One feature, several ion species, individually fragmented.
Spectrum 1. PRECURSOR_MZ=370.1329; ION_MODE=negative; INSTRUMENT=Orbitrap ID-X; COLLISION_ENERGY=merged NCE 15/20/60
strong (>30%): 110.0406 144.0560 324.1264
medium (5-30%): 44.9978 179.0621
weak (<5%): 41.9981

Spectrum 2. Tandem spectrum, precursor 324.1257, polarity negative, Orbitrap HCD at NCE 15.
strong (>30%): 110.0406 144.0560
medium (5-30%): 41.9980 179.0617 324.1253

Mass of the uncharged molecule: 325.1347 from 370.1329 as [M+HCOO]-; 325.1330 from 324.1257 as [M-H]-.
Formula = C17H16FN5O
Fragments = from the [M-H]- precursor, 144.0560 C8H6N3-; 110.0406 C6H5FN-; 41.9980 CNO-
Smiles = O=C(NCCn1ccc(-c2ccccn2)n1)Nc1ccc(F)cc1
